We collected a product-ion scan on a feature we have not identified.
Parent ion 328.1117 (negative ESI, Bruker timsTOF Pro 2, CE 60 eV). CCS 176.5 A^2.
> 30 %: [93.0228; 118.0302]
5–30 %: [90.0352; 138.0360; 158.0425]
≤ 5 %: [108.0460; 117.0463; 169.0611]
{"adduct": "[M-H]-", "formula": "C14H17F2N3O4", "rdbe": "7", "groups": "amide, pyridine", "smiles": "NC(=O)C1(NC(=O)c2ccnc(OCC(F)F)c2)CCOCC1"}
